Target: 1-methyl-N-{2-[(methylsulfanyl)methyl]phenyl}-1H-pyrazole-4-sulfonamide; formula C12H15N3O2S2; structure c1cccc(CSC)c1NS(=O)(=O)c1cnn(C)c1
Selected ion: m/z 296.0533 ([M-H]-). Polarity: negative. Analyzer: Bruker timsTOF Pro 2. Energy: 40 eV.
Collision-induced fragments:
mz | norm. int.
63.9641 | 43
81.0461 | 763
136.0225 | 181
143.0616 | 42
143.0642 | 33
145.0079 | 1000
184.0884 | 108
248.0490 | 28
CCS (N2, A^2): 165.4
